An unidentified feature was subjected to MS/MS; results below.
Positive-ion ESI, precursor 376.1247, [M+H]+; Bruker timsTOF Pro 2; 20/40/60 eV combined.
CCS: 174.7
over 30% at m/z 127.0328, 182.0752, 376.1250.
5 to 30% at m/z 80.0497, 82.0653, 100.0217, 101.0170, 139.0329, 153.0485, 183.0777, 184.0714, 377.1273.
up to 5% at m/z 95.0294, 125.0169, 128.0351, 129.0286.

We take [M+H]+, so the intact neutral weighs 376.1247 - 1.0073 = 375.1174 Da.
Candidates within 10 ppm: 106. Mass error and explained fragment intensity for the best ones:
C12H21F4N5S2 -0.1 ppm, 96%
C11H17F4N5O5 +2.2 ppm, 96%
C17H18FN5O2S +2.4 ppm, 96%
C17H18FN5O2S and C12H21F4N5S2 explain the fragments about equally well. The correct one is C17H18FN5O2S (+2.4 ppm, RDBE 11).
Here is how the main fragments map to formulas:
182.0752 C8H12N3S+, loss of C9H7FN2O2
153.0485 C7H9N2S+, loss of C10H10FN3O2
139.0329 C6H7N2S+, loss of C11H12FN3O2
127.0328 C5H7N2S+, loss of C12H12FN3O2
101.0170 C3H5N2S+, loss of C14H14FN3O2
82.0653 C5H8N+, loss of C12H11FN4O2S
80.0497 C5H6N+, loss of C12H13FN4O2S
Interpreted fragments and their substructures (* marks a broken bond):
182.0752 *CN1CCN(c2nccs2)CC1
153.0485 *CCN(CC*)c1nccs1
101.0170 *N(*)c1nccs1
Pretty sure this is Fc1ccc(OCc2noc(CN3CCN(c4nccs4)CC3)n2)cc1 - formula checks out as C17H18FN5O2S.
